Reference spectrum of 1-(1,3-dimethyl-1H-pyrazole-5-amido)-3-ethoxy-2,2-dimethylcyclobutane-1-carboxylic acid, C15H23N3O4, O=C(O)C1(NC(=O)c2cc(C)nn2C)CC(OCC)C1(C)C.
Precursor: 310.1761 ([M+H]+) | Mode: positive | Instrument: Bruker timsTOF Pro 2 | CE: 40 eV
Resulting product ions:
264.1715:10 219.1369:4 218.1296:6 210.0884:26 204.1135:7 192.1138:8 168.1028:4 166.0981:6 164.0824:100 141.0663:7 140.0824:10 125.0716:20 123.0560:47 97.0744:43 96.0687:61 81.0453:11
